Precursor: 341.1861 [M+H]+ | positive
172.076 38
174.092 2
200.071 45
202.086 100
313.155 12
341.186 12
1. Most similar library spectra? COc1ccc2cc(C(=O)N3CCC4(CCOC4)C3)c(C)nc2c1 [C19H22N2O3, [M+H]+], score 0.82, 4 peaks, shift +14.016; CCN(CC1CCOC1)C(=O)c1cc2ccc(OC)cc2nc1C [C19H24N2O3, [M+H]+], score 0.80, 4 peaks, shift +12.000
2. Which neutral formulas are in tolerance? C20H24N2O3 (+0.4 ppm), C16H28F3O2P (+2.7 ppm), C15H24F4N2O2 (+4.2 ppm); 22 CHNOPSFCl formulas within 5 ppm
3. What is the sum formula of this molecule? C20H24N2O3
4. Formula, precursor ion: C20H25N2O3+
5. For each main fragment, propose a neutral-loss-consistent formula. 202.086 C12H12NO2+, 200.071 C12H10NO2+, 172.076 C11H10NO+
6. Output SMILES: COc1ccc2nc(C)c(C(=O)N3CCOCC4(CCC4)C3)cc2c1
7. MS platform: Orbitrap ID-X
8. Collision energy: NCE 45%
